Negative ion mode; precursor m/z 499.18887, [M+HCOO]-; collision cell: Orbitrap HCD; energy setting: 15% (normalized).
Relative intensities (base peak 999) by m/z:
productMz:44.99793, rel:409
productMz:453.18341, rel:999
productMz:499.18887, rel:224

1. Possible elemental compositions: C26H23FN6O (-2.4 ppm), C21H40ClO2PS2 (+2.4 ppm), C12H33Cl2FN10OS (-3.1 ppm), C24H32ClFO5 (-3.4 ppm), C16H34Cl2F2N4O4 (-4.1 ppm); 104 CHNOPSFCl formulas within 5 ppm
2. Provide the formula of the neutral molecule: C24H32ClFO5
3. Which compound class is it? Pregnane steroids
4. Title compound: halcinonide
5. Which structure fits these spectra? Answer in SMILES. CC1(C)OC2CC3C4CCC5=CC(=O)CCC5(C)C4(F)C(O)CC3(C)C2(C(=O)CCl)O1
